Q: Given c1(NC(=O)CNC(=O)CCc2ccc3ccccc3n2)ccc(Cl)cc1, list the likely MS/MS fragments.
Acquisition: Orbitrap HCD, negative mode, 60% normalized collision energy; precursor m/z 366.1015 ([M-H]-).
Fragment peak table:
m/z 126.0114 (100) 183.0331 (52) 142.0662 (13) 41.9981 (4)
